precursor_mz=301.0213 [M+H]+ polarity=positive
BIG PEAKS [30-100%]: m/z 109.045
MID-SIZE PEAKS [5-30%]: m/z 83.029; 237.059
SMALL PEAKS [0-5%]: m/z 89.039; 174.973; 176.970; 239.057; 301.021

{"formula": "C12H10ClFN2O2S", "smiles": "O=S(=O)(Cc1cccc(F)c1)Nc1cc(Cl)ccn1", "instrument": "Bruker timsTOF Pro 2", "collision_energy": "20/40/60 eV combined", "ccs": "156.4"}
